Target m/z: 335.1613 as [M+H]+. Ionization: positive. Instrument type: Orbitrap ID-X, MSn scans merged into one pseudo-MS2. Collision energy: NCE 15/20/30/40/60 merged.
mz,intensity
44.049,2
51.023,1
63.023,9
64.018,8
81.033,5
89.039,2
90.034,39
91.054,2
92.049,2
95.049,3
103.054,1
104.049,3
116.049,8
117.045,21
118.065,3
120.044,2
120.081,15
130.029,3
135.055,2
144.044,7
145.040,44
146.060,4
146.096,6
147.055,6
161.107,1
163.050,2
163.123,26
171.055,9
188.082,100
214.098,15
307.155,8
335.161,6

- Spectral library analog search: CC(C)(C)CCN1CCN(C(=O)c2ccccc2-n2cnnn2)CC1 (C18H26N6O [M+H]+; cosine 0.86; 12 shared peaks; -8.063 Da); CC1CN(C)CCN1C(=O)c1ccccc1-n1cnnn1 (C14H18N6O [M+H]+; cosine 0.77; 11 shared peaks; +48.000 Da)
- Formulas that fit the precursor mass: C18H18N6O (-0.6 ppm), C16H28FO2PS (+2.6 ppm), C13H18F4N6 (+3.3 ppm); 24 CHNOPSFCl formulas within 5 ppm
- Identify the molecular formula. C18H18N6O
- Precursor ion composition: C18H19N6O+
- Annotation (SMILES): c1ccccc1N1CCN(C(=O)c2ccccc2-n2cnnn2)CC1
